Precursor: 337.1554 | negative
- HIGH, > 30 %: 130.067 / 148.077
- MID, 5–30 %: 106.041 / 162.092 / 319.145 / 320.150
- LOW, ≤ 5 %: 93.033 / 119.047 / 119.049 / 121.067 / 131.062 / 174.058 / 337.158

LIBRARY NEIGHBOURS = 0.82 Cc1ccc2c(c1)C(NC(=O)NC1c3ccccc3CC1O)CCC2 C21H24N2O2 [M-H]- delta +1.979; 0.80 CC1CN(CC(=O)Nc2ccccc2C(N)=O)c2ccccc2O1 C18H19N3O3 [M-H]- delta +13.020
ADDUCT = [M-H]-
CANDIDATE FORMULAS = C18H24F2N2S (-0.4 ppm), C20H22N2O3 (-1.1 ppm), C11H24FN6O3P (-1.4 ppm), C19H27ClO3 (-6.5 ppm); 46 CHNOPSFCl formulas within 10 ppm
FORMULA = C20H22N2O3
FRAGMENTS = 319.145 C20H19N2O2-; 148.077 C9H10NO-; 130.067 C9H8N-
SMILES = CC(NC(=O)NC1c2ccccc2CC1O)C1COc2ccccc21
INSTRUMENT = Bruker timsTOF Pro 2
COLLISION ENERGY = 20/40/60 eV combined
CCS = 183.9
